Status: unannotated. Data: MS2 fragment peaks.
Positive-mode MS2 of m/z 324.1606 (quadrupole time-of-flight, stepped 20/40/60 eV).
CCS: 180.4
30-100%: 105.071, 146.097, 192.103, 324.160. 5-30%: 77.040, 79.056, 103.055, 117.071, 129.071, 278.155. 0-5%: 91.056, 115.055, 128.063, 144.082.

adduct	[M+H]+
formula	C20H21NO3
groups	carboxylic acid, amide, benzene ring, pyrrolidine
smiles	Cc1cccc(CC(=O)N2CCC(C(=O)O)(c3ccccc3)C2)c1
